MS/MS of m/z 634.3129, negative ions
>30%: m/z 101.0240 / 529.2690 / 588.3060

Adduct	[M+HCOO]-
Formula	C34H43N3O6
Smiles	c1cccc2c(CC3NC(=O)C45C(=O)CC(NC(C)=O)C(O)C(O)C(C)=CC(C)CC=CC4C(O)C(C)=C(C)C35)c[nH]c12
Instrument	Orbitrap ID-X
Collision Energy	NCE 15%
